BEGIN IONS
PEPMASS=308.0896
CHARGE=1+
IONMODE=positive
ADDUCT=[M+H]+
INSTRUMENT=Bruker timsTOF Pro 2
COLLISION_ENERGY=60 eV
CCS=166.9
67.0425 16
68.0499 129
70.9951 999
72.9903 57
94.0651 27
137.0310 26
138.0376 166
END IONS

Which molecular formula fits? C14H17N3OS2
Translate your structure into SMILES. CCCc1cc(O)nc(SCc2csc(C3CC3)n2)n1
